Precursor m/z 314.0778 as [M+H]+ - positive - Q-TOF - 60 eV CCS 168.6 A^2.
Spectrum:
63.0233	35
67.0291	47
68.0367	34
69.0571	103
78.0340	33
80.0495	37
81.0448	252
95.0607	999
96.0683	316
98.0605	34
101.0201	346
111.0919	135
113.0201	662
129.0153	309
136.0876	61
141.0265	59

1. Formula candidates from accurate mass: C13H13F2N3O2S (+2.8 ppm), C15H14ClF2NO2 (+7.7 ppm), C10H17F2N3O2S2 (-8.0 ppm); 58 CHNOPSFCl formulas within 10 ppm
2. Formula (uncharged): C13H13F2N3O2S
3. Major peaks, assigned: 113.0201 C6H3F2+, 95.0607 C5H7N2+, 78.0340 C5H4N+
4. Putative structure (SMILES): CCc1cc(NS(=O)(=O)c2ccc(F)cc2F)nc(C)n1
